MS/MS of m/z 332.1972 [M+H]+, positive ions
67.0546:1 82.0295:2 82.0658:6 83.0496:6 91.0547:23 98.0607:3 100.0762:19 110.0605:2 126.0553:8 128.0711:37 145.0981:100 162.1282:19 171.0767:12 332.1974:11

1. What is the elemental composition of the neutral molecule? C18H25N3O3
2. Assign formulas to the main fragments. 162.1282 C11H16N+; 145.0981 C6H13N2O2+; 128.0711 C6H10NO2+; 100.0762 C5H10NO+; 91.0547 C7H7+
3. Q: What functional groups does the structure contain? amide, urea, benzene ring
4. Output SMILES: NC(=O)C1CCC(CNC(=O)NC2CCCC2c2ccccc2)O1
5. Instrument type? Bruker timsTOF Pro 2
6. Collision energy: stepped 20/40/60 eV
7. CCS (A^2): 176.9
